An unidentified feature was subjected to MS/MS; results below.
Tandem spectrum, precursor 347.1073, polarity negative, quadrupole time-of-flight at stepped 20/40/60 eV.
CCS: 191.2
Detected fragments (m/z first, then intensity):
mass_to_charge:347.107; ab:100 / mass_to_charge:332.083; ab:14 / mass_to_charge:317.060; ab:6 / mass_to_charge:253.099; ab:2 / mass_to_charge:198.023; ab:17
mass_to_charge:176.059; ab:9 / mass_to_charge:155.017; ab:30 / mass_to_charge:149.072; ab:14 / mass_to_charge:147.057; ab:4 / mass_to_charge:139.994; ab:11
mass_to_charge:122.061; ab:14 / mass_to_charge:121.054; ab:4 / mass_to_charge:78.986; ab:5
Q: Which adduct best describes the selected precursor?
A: [M-H]-
Q: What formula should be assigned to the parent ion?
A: C17H19N2O4S-
Q: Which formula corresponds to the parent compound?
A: C17H20N2O4S
Q: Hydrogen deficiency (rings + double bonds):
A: 9
Q: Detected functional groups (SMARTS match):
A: amide; methoxy; benzene ring; pyridine
Q: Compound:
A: 4-methanesulfonyl-N-[(4-methoxy-3,5-dimethylpyridin-2-yl)methyl]benzamide
Q: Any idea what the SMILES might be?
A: COc1c(C)cnc(CNC(=O)c2ccc(S(C)(=O)=O)cc2)c1C
